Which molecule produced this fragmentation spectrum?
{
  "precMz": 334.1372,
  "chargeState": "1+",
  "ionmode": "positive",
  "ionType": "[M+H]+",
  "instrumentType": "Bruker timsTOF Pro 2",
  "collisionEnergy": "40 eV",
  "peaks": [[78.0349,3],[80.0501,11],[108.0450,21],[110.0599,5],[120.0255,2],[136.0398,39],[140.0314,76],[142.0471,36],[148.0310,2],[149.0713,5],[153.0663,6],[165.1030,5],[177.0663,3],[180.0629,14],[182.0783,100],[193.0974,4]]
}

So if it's [M+H]+, the molecule itself is 334.1372 - 1.0073 = 333.1299 Da.
A 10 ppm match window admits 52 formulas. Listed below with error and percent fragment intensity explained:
C14H18F3N3O3 -0.3 ppm, 97%
C12H23N5O2S2 +1.8 ppm, 96%
C17H17F2N3O2 +3.1 ppm, 98%
C14H21F2N3O2S -7.0 ppm, 97%
C16H19N3O5 -7.6 ppm, 96%
Note: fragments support C17H17F2N3O2 best. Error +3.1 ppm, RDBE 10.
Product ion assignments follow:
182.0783 C10H10F2N+, loss of C7H8N2O2
180.0629 C10H8F2N+, loss of C7H10N2O2
153.0663 C7H9N2O2+, loss of C10H9F2N
142.0471 C7H6F2N+, loss of C10H12N2O2
140.0314 C7H4F2N+, loss of C10H14N2O2
136.0398 C7H6NO2+, loss of C10H12F2N2
110.0599 C6H8NO+, loss of C11H10F2N2O
Q: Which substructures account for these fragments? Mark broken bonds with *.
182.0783 *C1CCN(c2c(F)cccc2F)C1
180.0629 *C1CCN(c2c(F)cccc2F)C1
153.0663 *NC(=O)c1ccn(C)c(=O)c1
136.0398 *C(=O)c1ccn(C)c(=O)c1
The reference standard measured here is N-[1-(2,6-difluorophenyl)pyrrolidin-3-yl]-1-methyl-2-oxo-1,2-dihydropyridine-4-carboxamide, C17H17F2N3O2, Cn1ccc(C(=O)NC2CCN(c3c(F)cccc3F)C2)cc1=O.
